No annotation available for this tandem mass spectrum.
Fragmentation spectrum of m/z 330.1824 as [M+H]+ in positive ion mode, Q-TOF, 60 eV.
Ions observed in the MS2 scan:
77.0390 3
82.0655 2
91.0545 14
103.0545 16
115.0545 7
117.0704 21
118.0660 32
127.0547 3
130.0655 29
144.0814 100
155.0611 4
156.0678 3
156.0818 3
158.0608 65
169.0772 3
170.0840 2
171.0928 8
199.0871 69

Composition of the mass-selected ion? C18H24N3O3+. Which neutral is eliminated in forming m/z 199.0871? C6H13NO2. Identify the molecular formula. C18H23N3O3. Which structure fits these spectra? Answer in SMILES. COC1CC(CO)N(C(=O)c2nc(-c3cccc(C)c3)[nH]c2C)C1.
